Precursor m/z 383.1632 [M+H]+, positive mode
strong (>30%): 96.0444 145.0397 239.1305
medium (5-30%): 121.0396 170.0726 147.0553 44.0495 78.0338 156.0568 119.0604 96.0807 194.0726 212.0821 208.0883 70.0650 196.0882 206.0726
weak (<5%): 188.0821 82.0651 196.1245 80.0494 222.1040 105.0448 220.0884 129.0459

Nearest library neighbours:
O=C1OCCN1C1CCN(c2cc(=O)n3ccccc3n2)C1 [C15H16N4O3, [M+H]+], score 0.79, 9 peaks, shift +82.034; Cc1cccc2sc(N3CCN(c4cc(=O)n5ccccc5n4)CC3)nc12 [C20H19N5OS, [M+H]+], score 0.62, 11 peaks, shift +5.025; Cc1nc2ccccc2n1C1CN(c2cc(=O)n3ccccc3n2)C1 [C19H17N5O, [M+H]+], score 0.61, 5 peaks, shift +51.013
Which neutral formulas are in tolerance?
C16H28F2N2O2S2 (-0.3 ppm), C16H28FO7P (+0.7 ppm), C19H19FN6O2 (+1.5 ppm), C24H21F3O (+3.9 ppm); 53 CHNOPSFCl formulas within 5 ppm
Formula:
C19H19FN6O2
Annotated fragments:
239.1305 C11H16FN4O+; 170.0726 C7H9FN3O+; 147.0553 C8H7N2O+; 145.0397 C8H5N2O+; 121.0396 C6H5N2O+
Give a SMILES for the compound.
Cc1nc(N2CC3CN(c4cc(=O)n5ccccc5n4)CC3C2)[nH]c(=O)c1F
Instrument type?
Orbitrap ID-X
Which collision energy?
60% (normalized)
